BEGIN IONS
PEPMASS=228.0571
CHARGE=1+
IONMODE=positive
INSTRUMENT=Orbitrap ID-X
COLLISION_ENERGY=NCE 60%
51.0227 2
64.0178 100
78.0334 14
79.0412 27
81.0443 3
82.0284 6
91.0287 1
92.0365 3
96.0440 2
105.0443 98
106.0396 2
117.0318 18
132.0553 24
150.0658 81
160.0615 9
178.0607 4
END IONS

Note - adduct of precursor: [M+H]+. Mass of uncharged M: 227.0506. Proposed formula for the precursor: C9H8F2N3O2+. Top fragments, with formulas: 178.0607 C8H8N3O2+, 150.0658 C7H8N3O+, 132.0553 C7H6N3+, 117.0318 C6H3N3+. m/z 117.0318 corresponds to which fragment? C6H3N3+. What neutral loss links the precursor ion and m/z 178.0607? CF2. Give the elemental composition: C9H7F2N3O2. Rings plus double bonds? 7. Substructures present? carboxylic acid, pyridine, pyrazole. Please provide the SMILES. n1cc2nc(C(F)F)c(C(=O)O)cc2n1C.
